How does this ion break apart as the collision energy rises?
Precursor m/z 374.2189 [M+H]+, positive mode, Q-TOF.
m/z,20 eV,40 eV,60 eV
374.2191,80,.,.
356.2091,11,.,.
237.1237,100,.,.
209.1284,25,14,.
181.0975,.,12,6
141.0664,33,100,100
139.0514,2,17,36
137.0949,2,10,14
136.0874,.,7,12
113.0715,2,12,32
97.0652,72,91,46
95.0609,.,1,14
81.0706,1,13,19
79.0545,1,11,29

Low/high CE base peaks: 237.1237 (C12H17N2O3+) / 141.0664 (C6H9N2O2+).
FRAGMENTS	356.2091 C19H26N5O2+; 237.1237 C12H17N2O3+; 209.1284 C11H17N2O2+; 181.0975 C9H13N2O2+; 141.0664 C6H9N2O2+; 139.0514 C6H7N2O2+; 136.0874 C7H10N3+; 113.0715 C5H9N2O+
FORMULA	C19H27N5O3
SMILES	Cc1cc(CNC(=O)c2c(C)nn(C)c2OCC2CCCCO2)nc(C)n1
NAME	N-[(2,6-dimethylpyrimidin-4-yl)methyl]-1,3-dimethyl-5-[(oxan-2-yl)methoxy]-1H-pyrazole-4-carboxamide
